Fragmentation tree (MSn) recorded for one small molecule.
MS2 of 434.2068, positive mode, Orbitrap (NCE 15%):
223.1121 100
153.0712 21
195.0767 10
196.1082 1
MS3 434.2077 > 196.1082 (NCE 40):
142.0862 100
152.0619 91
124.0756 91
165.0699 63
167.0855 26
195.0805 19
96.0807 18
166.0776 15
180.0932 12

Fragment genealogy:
C25H28N3O4+ -(C16H14O2)-> C9H14N3O2+
Q: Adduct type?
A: [M+H]+
Q: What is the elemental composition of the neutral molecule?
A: C25H27N3O4
Q: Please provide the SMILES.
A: CC1Cc2cc(-c3ccc(CNC(=O)C4CCC5(CC4)NC(=O)NC5=O)cc3)ccc2O1
